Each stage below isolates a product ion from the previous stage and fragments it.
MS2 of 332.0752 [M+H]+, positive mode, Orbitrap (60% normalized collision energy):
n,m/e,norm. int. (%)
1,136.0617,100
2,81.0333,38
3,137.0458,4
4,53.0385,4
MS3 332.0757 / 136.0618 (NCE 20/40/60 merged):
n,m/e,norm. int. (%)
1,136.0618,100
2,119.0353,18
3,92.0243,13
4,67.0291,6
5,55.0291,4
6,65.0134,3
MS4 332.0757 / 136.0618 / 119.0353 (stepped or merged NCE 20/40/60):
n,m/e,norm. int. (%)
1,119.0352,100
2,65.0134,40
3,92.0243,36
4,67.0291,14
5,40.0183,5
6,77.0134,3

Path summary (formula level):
C10H15N5O6P+, minus C5H9O6P gives C5H6N5+, minus H3N gives C5H3N4+
What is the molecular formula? C10H14N5O6P. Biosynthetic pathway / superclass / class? Carbohydrates / Nucleosides. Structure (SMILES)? Nc1ncnc2c1ncn2C1CC(O)C(COP(=O)(O)O)O1.
